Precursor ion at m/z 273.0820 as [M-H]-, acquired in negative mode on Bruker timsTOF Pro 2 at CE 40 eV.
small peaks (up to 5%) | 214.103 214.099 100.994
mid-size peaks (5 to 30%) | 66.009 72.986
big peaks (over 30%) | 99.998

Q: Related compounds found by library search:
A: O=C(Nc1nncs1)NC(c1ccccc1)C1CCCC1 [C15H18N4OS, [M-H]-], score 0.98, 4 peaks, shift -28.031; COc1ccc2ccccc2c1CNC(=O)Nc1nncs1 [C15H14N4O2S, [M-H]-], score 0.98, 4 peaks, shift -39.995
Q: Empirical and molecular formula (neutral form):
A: C13H14N4OS
Q: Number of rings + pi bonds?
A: 9
Q: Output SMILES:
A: O=C(NCC1(c2ccccc2)CC1)Nc1nncs1
